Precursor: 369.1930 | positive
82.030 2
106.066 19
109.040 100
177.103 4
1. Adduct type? [M+H]+
2. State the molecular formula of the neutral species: C20H24N4O3
3. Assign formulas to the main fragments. 177.103 C10H13N2O+; 109.040 C5H5N2O+; 106.066 C7H8N+
4. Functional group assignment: amide, carbamate, benzene ring, pyrazole
5. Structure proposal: Cc1c(C(=O)Nc2ccc(CN3CCOC3=O)cc2)cnn1C1CCCC1
6. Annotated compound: 1-cyclopentyl-5-methyl-N-{4-[(2-oxo-1,3-oxazolidin-3-yl)methyl]phenyl}-1H-pyrazole-4-carboxamide
7. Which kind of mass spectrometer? Bruker timsTOF Pro 2
8. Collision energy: 60 eV
9. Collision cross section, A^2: 184.4
